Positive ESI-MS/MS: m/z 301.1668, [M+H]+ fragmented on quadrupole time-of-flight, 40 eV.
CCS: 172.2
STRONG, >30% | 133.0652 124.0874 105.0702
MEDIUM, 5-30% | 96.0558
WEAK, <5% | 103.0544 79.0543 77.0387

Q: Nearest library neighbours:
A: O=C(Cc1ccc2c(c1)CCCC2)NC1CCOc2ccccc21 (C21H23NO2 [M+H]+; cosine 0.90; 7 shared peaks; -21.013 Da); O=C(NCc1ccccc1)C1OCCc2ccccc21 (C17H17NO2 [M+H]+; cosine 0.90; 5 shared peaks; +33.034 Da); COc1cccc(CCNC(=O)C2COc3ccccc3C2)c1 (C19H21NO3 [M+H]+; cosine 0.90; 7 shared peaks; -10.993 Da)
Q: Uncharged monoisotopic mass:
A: 300.1586
Q: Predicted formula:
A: C16H20N4O2
Q: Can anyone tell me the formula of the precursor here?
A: C16H21N4O2+
Q: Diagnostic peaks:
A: 77.0387 = phenyl
Q: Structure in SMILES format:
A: CCC(NC(=O)C1CCOc2ccccc21)c1nc(C)n[nH]1
